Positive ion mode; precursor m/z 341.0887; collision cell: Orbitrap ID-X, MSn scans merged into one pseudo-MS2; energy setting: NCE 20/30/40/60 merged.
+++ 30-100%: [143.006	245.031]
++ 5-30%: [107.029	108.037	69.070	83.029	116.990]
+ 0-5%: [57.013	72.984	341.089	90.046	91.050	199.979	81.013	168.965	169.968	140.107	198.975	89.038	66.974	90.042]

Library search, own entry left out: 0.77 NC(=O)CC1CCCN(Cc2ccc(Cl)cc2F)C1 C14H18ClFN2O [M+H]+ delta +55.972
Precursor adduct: [M+H]+
Identify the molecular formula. C16H18ClFN2OS
What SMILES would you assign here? Clc1cccc(F)c1CSC1=NCCN1C(=O)C1CCCC1
